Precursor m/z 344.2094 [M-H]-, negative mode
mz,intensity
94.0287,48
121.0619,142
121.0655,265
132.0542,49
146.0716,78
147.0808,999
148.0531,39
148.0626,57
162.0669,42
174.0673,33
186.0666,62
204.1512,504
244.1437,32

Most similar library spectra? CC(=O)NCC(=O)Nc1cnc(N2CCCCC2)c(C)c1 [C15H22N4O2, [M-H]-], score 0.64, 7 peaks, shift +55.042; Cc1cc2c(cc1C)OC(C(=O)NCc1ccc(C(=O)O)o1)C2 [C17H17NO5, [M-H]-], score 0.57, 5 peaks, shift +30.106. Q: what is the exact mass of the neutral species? 345.2165. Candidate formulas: C18H27N5O2 (+0.6 ppm), C12H29F2N5O4 (-6.0 ppm), C13H25F2N9 (-9.9 ppm); 18 CHNOPSFCl formulas within 10 ppm. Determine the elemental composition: C18H27N5O2. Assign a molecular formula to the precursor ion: C18H26N5O2-. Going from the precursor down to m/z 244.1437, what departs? C4H8N2O. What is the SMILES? Cc1cc(NC(=O)CN2CCNC(=O)C2)cnc1N1CCCCC1C. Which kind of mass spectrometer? Bruker timsTOF Pro 2. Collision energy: 60 eV. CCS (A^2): 196.7.
